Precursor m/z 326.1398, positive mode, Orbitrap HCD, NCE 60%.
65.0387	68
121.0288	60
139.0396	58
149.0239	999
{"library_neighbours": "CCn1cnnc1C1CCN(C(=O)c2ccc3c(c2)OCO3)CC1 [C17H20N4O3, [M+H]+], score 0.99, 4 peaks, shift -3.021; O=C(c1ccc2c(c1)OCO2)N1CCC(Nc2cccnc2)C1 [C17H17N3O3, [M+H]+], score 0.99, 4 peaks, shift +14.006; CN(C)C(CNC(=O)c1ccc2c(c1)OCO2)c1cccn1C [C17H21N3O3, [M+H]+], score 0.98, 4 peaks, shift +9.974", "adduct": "[M+H]+", "formula": "C19H19NO4", "groups": "amide, alcohol, benzene ring", "smiles": "O=C(NCC(O)(c1ccccc1)C1CC1)c1ccc2c(c1)OCO2"}
